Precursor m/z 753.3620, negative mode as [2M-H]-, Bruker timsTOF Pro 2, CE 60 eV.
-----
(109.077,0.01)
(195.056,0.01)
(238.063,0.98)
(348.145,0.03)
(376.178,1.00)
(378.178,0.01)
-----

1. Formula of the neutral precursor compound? C21H23N5O2
2. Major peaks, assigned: 376.178 C21H22N5O2-; 238.063 C13H8N3O2-
3. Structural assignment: CCn1nc(C(C)C)cc1C(=O)Nc1cccc(C(=O)Nc2ccncc2)c1
